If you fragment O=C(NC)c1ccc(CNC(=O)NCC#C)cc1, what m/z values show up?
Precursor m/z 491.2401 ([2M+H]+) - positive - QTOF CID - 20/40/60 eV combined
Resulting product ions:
120.082, 0.298
136.077, 0.043
148.077, 0.426
160.039, 0.036
191.082, 0.474
246.125, 1.000
